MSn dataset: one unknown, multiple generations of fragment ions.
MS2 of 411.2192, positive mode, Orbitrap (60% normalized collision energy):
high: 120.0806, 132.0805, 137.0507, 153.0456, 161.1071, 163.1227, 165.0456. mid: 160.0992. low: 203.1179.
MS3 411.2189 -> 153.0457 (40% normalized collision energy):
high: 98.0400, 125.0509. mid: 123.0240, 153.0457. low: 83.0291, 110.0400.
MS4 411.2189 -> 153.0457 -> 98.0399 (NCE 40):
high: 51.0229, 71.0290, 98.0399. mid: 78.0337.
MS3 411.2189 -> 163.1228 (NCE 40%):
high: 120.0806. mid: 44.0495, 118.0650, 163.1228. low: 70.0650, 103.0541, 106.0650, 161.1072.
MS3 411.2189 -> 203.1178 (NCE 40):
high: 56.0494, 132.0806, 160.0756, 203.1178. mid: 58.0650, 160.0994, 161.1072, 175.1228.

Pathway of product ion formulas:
C23H28FN4O2+ -(C16H22N2O)-> C7H6FN2O+ -(C2HNO)-> C5H5FN+
C23H28FN4O2+ -(C13H13FN2O2)-> C10H15N2+
C23H28FN4O2+ -(C11H13FN2O)-> C12H15N2O+
{"adduct": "[M+H]+", "formula": "C23H27FN4O2", "name": "2-TERT-BUTYL-6-FLUORO-1-[2-OXO-2-(4-PHENYLPIPERAZIN-1-YL)ETHYL]-2,3-DIHYDRO-1H-INDAZOL-3-ONE", "smiles": "CC(C)(C)n1c(=O)c2ccc(F)cc2n1CC(=O)N1CCN(c2ccccc2)CC1"}
